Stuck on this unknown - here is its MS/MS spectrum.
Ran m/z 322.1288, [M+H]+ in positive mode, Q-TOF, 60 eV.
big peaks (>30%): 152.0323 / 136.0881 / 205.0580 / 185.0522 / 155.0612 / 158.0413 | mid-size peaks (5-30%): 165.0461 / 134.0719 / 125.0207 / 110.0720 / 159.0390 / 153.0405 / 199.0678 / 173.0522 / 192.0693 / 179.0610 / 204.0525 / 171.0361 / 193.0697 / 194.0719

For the [M+H]+ case the neutral comes to 322.1288 - 1.0073 = 321.1215 Da.
We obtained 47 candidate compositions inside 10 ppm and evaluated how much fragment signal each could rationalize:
C9H19N7O4S -1.2 ppm, 81%
C10H20FN7S2 +3.0 ppm, 72%
C15H14F3N5 +4.3 ppm, 92%
Highest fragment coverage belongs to C15H14F3N5, which deviates by +4.3 ppm and has RDBE 10.
MS2 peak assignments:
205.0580 C11H7F2N2+, loss of C4H8FN3
185.0522 C11H6FN2+, loss of C4H9F2N3
155.0612 C10H7N2+, loss of C5H8F3N3
152.0323 C8H4F2N+, loss of C7H11FN4
136.0881 C7H10N3+, loss of C8H5F3N2
134.0719 C7H8N3+, loss of C8H7F3N2
125.0207 C7H3F2+, loss of C8H12FN5
The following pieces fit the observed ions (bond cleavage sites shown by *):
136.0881 *C1CCc2nc(C)nn2C1
134.0719 *C1CCc2nc(C)nn2C1
Result: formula C15H14F3N5, SMILES Cc1nc2n(n1)CC(Nc1cc(C#N)ccc1C(F)(F)F)CC2
